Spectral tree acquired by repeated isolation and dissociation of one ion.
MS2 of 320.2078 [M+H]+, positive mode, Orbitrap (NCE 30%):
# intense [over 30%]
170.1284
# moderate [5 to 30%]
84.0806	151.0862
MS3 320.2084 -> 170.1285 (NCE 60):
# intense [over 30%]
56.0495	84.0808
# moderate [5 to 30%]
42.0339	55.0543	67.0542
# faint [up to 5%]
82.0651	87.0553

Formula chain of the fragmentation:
C16H26N5O2+ -(C8H10N2O)-> C8H16N3O+
Formula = C16H25N5O2
Smiles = N1CCN(C2CCCN(C(=O)Cc3ccn(C(C)C)n3)C2)C1=O
